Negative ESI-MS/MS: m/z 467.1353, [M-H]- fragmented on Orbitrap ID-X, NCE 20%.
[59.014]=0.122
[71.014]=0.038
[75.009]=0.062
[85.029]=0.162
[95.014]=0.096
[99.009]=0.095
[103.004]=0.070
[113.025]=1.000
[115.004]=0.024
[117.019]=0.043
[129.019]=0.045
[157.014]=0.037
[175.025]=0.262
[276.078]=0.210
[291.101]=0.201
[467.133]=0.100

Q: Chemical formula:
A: C25H24O9
Q: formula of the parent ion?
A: C25H23O9-
Q: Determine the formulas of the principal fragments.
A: 175.025 C6H7O6-; 113.025 C5H5O3-; 103.004 C3H3O4-; 99.009 C4H3O3-; 95.014 C5H3O2-; 85.029 C4H5O2-; 75.009 C2H3O3-; 59.014 C2H3O2-
Q: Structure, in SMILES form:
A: COc1c(-c2ccccc2)cc(OC2OC(C(=O)O)C(O)C(O)C2O)c(-c2ccccc2)c1O
Q: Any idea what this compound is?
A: Echoside B
Q: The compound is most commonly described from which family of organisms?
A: Streptomycetaceae
